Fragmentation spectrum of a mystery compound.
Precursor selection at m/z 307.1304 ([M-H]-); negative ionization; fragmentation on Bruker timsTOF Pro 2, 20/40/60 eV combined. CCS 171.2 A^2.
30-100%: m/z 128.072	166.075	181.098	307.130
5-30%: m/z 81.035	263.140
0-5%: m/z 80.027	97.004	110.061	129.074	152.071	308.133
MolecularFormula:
C15H20N2O5
SMILES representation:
Cc1ccc(C(=O)N(C)CC(=O)N2CCCC(C(=O)O)C2)o1
